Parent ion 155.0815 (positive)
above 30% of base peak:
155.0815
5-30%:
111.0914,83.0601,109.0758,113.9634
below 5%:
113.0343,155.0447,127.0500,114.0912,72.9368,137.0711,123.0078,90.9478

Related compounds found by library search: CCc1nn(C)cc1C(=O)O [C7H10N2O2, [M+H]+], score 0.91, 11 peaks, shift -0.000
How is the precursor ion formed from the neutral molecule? [M+H]+
Candidate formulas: C7H10N2O2 (0.0 ppm)
Assigned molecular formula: C7H10N2O2
Resolved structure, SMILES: CC(C)n1ccnc1C(=O)O
Instrument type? Orbitrap ID-X
Energy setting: 20% (normalized)
